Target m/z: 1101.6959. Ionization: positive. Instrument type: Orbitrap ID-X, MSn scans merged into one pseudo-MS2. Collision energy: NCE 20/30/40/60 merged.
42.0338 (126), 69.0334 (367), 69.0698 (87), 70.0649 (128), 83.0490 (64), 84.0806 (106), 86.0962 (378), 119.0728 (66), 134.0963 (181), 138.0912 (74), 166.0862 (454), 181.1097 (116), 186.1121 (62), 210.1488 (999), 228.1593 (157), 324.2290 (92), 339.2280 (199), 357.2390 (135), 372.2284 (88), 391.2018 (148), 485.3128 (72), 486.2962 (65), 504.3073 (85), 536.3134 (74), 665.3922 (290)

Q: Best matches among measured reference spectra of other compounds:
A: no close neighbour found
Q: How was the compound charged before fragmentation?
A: [M+H]+
Q: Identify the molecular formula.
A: C60H92N8O11
Q: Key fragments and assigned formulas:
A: 86.0962 C5H12N+; 70.0649 C4H8N+
Q: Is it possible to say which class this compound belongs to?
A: Peptidomimetics
Q: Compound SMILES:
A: CCC(C)C1NC(=O)C2CCCN2C(=O)C(Cc2ccccc2)N(C)C(=O)C(Cc2ccccc2)NC(=O)C(C(C)C)N(C)C(=O)C(C(C)CC)OC(=O)C(C(C)(C)O)N(C)C(=O)C(CC(C)C)NC(=O)C(C(C)C)N(C)C1=O
Q: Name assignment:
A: Aureobasidin A
Q: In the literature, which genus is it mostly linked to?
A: Aureobasidium
